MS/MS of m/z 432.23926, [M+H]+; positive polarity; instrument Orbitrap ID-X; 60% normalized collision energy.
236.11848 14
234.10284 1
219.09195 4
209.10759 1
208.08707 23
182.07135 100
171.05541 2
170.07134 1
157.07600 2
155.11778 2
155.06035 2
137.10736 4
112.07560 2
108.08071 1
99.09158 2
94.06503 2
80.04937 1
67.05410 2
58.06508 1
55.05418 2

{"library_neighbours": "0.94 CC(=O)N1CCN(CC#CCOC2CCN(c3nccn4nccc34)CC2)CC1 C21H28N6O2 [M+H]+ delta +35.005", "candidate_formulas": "C25H29N5O2 (-0.3 ppm), C15H35F2N7OS2 (+1.7 ppm), C22H38FNO2S2 (-1.9 ppm), C18H35F2NO8 (-2.5 ppm); 43 CHNOPSFCl formulas within 5 ppm", "formula": "C25H29N5O2", "groups": "amide; tertiary amine; nitrile; benzene ring; pyridine; piperidine; piperazine", "smiles": "CC(=O)N1CCN(CC#CCOC2CCN(c3nc4ccccc4cc3C#N)CC2)CC1"}
